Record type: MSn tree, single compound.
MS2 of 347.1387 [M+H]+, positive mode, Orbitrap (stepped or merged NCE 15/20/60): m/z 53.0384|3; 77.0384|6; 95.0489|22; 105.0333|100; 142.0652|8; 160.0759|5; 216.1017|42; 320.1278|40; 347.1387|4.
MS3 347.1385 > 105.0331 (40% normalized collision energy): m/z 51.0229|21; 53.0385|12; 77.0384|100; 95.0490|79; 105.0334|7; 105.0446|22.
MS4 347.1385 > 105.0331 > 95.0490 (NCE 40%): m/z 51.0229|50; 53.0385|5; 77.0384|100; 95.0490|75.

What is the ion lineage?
C21H19N2O3+ -(C14H14N2O2)-> C7H5O+
Q: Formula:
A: C21H18N2O3
Q: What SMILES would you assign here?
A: CCOC(=O)CC1(C#N)c2ccccc2C=CN1C(=O)c1ccccc1
